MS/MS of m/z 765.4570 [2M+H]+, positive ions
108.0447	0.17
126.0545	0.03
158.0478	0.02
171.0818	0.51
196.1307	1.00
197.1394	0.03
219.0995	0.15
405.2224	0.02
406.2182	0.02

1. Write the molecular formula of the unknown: C23H30N2O3
2. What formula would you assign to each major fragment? 171.0818 C12H11O+, 108.0447 C6H6NO+
3. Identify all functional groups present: methoxy; urea; benzene ring; piperidine
4. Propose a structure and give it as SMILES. COc1ccc2ccccc2c1CNC(=O)N1CCC(C2CCCCO2)CC1
5. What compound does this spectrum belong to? N-[(2-methoxynaphthalen-1-yl)methyl]-4-(oxan-2-yl)piperidine-1-carboxamide
6. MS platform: Bruker timsTOF Pro 2
7. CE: 60 eV
8. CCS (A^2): 264.0
